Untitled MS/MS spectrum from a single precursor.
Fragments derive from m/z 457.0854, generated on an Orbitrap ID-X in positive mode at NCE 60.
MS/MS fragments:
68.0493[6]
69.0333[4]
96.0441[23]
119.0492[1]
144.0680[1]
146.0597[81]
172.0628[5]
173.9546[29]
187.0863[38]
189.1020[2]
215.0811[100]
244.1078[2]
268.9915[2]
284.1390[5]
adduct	[M+H]+
formula	C21H21BrN4O3
smiles	COc1cccc(-c2cc(C(=O)N3CCC(Oc4ncccc4Br)C3)n(C)n2)c1
